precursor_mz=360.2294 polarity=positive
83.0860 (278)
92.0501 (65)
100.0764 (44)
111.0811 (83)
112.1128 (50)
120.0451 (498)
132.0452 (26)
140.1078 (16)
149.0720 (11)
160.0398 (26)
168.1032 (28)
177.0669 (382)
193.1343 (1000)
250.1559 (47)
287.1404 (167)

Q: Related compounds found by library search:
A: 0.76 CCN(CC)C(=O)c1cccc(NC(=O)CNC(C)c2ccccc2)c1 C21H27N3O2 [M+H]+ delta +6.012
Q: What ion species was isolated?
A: [M+H]+
Q: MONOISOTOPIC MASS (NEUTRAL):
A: 359.2209
Q: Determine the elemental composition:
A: C20H29N3O3
Q: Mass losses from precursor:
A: C4H11N (diethylamine) to 287.1404
Q: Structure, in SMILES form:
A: CCN(CC)C(=O)c1cccc(NC(=O)CNC(=O)C2CCCCC2)c1
Q: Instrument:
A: Bruker timsTOF Pro 2
Q: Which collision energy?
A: 40 eV
